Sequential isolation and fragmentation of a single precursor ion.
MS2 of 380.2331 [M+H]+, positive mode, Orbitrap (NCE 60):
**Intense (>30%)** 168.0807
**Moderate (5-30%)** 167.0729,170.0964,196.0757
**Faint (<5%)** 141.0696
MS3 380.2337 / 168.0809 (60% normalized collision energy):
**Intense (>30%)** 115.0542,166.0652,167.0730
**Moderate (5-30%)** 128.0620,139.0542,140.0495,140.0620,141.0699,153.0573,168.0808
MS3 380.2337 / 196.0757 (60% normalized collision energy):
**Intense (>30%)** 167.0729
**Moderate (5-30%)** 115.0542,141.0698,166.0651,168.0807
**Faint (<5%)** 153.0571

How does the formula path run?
C23H30N3O2+, minus C11H20N2O2 gives C12H10N+
C23H30N3O2+, minus C10H20N2O gives C13H10NO+
Q: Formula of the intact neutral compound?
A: C23H29N3O2
Q: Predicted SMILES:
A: CC(C)C(=O)NCC1CCCN(C(=O)c2c3c(nc4ccccc24)CCC3)C1
